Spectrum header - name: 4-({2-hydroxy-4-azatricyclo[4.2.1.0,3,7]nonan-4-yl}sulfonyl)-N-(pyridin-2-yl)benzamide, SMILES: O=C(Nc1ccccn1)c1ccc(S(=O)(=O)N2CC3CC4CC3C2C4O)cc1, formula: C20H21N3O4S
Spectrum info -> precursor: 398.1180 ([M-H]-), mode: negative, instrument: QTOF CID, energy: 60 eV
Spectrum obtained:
over 30%: 93.0347, 141.0013, 196.0644, 197.0722
5 to 30%: 76.0319, 77.0398, 93.0457, 119.0240, 195.0557, 213.0667
up to 5%: 63.9631
